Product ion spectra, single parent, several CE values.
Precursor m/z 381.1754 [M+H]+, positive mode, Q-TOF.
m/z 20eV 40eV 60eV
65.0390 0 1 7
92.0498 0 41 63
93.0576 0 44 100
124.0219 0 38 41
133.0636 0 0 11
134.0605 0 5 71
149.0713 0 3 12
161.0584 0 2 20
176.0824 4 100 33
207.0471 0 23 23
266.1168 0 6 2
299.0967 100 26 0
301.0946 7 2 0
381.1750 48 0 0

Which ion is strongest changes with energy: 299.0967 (C15H15N4OS+) at the low end, 93.0576 (C6H7N+) at the high end.
Fragments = 299.0967 C15H15N4OS+; 207.0471 C9H9N3OS+; 176.0824 C9H10N3O+; 124.0219 C6H6NS+; 93.0576 C6H7N+; 92.0498 C6H6N+
Formula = C21H24N4OS
Name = 3-({[4-cyclohexyl-5-(4-methoxyphenyl)-4H-1,2,4-triazol-3-yl]sulfanyl}methyl)pyridine
Smiles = C1CCCCC1n1c(SCc2cccnc2)nnc1-c1ccc(OC)cc1
